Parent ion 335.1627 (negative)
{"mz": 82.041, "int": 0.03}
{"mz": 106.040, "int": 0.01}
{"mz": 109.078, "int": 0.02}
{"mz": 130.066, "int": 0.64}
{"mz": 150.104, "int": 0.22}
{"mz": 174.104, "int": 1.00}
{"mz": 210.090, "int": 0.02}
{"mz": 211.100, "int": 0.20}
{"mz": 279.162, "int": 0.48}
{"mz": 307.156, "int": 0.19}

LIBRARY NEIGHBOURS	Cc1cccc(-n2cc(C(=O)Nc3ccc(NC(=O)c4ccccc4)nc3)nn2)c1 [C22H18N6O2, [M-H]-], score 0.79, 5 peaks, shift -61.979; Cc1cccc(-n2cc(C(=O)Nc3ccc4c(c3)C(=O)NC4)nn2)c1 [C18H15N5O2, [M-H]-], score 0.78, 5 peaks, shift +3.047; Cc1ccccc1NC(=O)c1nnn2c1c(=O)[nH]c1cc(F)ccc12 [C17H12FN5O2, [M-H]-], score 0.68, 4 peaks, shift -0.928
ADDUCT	[M-H]-
FORMULA	C18H20N6O
FRAGMENTS	150.104 C8H12N3-; 82.041 C3H4N3-
SMILES	Cc1cccc(-n2cc(C(=O)Nc3ccnn3C3CCCC3)nn2)c1
INSTRUMENT	Bruker timsTOF Pro 2
COLLISION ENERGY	20 eV
CCS	194.0
